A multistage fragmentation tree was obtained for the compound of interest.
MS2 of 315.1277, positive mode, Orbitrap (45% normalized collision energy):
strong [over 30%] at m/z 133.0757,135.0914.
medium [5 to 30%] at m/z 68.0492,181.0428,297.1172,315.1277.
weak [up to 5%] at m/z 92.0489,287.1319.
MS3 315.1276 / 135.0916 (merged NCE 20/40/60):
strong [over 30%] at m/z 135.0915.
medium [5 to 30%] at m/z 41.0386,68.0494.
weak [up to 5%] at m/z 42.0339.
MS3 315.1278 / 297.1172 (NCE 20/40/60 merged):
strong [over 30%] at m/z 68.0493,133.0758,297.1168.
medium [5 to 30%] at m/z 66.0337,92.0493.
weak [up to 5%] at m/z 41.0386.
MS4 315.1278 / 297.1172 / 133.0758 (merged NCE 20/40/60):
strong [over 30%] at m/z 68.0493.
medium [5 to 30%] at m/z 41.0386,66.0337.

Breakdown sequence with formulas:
C16H19N4OS+, minus C8H8N2OS gives C8H11N2+
C16H19N4OS+, minus H2O gives C16H17N4S+, minus C8H8N2S gives C8H9N2+
1. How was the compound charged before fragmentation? [M+H]+
2. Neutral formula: C16H18N4OS
3. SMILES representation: Cc1cc(C(=O)Nc2nc3c(s2)CCCC3)nc(C2CC2)n1
